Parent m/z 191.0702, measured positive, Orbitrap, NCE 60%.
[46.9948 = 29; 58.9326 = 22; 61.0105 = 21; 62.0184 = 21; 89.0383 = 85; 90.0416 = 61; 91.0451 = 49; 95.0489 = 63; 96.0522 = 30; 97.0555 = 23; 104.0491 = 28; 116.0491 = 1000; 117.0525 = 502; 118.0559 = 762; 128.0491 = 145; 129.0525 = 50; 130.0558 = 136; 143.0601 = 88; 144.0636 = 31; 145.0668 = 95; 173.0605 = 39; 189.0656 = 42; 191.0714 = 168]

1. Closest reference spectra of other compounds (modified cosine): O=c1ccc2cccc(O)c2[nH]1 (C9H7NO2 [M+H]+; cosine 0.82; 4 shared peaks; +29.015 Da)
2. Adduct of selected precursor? [M+H-H2O]+
3. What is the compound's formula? C11H12O4
4. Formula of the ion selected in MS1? C11H11O3+
5. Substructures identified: carboxylic acid; methoxy; benzene ring
6. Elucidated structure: COc1cccc2c1CC(C(=O)O)CO2
